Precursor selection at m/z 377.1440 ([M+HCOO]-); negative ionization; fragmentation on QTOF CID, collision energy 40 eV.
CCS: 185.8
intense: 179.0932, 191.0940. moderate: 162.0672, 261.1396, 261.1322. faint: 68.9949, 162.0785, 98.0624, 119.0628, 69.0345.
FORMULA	C14H19F3N4O2
FRAGMENTS	191.0940 C9H11N4O-, 179.0932 C8H11N4O-, 162.0672 C8H8N3O-, 98.0624 C5H8NO-, 68.9949 CF3-
GROUPS	alcohol, urea, piperidine, pyrazole, trifluoromethyl
SMILES	O=C(NC1CCc2[nH]ncc2C1)N1CCC(O)(C(F)(F)F)CC1
